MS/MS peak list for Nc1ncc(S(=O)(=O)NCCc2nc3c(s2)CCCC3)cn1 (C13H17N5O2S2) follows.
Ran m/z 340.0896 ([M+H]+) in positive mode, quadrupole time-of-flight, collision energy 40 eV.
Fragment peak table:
m/z (Th)   Int.       label
94.041     241        C4H4N3+
110.035    164
152.053    449        C8H10NS+
153.061    543        C8H11NS+
154.069    620        C8H12NS+
158.003    749        C4H4N3O2S+
166.069    999        C9H12NS+
180.072    125        C9H12N2S+
181.080    120        C9H13N2S+
183.096    134        C9H15N2S+
187.029    153
245.042    329        C9H13N2O2S2+
CCS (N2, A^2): 177.3
